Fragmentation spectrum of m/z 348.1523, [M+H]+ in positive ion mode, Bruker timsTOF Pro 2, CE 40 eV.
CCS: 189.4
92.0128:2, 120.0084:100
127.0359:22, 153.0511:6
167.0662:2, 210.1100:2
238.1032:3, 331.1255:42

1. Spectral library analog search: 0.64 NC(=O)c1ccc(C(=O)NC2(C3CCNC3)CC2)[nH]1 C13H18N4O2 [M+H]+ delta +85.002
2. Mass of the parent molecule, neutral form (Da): 347.1445
3. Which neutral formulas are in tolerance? C12H25Cl2F2N5 (-1.4 ppm), C18H19F2N3O2 (+1.4 ppm), C10H23F2N5O4S (+3.3 ppm), C13H22FN5O3S (+6.6 ppm), C16H27FNO2PS (-9.8 ppm); 62 CHNOPSFCl formulas within 10 ppm
4. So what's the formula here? C18H19F2N3O2
5. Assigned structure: c1c(CC2CCN(C(=O)c3c[nH]c(C(N)=O)c3)CC2)ccc(F)c1F
6. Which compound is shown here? 4-{4-[(3,4-difluorophenyl)methyl]piperidine-1-carbonyl}-1H-pyrrole-2-carboxamide
